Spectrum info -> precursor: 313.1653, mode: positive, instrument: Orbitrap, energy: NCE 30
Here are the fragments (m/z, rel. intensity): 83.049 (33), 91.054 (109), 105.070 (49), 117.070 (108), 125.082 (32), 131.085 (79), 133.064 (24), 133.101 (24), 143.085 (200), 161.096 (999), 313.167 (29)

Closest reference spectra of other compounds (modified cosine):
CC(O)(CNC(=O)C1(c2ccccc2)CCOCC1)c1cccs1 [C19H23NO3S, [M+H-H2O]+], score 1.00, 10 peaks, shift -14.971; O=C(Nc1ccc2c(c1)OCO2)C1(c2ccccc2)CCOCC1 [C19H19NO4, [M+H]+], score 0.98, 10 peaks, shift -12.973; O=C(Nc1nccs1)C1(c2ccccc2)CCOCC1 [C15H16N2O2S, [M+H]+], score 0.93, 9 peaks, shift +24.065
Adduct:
[M+H]+
Possible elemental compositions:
C14H24ClF3N2 (0.0 ppm), C13H25FO7 (-1.3 ppm), C17H20N4O2 (-1.9 ppm), C10H17FN10O (+3.0 ppm), C12H23F3N4S (-4.9 ppm); 16 CHNOPSFCl formulas within 5 ppm
Proposed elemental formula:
C17H20N4O2
Peak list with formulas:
161.096 C11H13O+; 143.085 C11H11+; 91.054 C7H7+
Which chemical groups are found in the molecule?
amide; benzene ring
What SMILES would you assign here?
O=C(N1CC(n2nccn2)C1)C1(c2ccccc2)CCOCC1
